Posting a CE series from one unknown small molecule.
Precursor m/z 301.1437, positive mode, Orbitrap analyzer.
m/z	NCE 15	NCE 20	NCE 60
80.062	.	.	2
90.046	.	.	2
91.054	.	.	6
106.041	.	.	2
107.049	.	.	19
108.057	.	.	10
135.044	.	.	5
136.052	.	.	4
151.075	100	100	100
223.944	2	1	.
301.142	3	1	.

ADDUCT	[M+H]+
FRAGMENTS	151.075 C9H11O2+; 108.057 C7H8O+; 107.049 C7H7O+
FORMULA	C18H20O4
SMILES	COc1ccc(C(=O)CCc2ccc(OC)c(OC)c2)cc1
